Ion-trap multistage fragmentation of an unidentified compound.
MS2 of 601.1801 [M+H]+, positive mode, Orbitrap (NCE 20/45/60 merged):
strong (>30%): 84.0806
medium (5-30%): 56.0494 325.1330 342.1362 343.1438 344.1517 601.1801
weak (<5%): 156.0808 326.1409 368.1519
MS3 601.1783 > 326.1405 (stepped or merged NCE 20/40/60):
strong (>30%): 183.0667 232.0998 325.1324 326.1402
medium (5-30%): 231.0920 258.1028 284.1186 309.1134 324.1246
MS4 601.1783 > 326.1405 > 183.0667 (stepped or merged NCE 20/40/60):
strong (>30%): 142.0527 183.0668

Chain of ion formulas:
C31H30ClN6O3S+ -(C11H14ClNO3S)-> C20H16N5+ -(C10H9N)-> C10H7N4+
Question: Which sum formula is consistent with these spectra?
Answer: C31H29ClN6O3S
Question: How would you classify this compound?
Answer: Organoheterocyclic compounds > Diazines > Pyrimidines and pyrimidine derivatives
Question: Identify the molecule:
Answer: Kira8
Question: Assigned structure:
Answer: Cc1ccc2c(NS(=O)(=O)c3ccccc3Cl)cccc2c1Oc1ncccc1-c1ccnc(NC2CCCNC2)n1
